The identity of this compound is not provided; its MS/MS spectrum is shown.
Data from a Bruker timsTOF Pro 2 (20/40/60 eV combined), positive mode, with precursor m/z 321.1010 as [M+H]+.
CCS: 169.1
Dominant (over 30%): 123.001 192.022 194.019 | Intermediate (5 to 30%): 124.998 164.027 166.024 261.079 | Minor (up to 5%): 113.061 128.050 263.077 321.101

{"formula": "C16H17ClN2O3", "groups": "ester; amide; methoxy; benzene ring; indole; aryl chloride", "smiles": "COC(=O)C(NC(=O)c1c(Cl)c2ccccc2n1C)C1CC1", "name": "methyl 2-[(3-chloro-1-methyl-1H-indol-2-yl)formamido]-2-cyclopropylacetate"}
